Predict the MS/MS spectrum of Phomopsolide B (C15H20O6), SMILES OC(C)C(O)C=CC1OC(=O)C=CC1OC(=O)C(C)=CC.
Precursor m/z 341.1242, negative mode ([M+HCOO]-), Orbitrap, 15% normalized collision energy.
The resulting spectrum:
Mid [5-30%]: 99.0448 163.1127
High [above 30% of base peak]: 44.9978
